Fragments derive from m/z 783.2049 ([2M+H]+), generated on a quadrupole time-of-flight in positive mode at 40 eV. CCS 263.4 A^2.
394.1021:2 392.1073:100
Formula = C21H17N3O3S
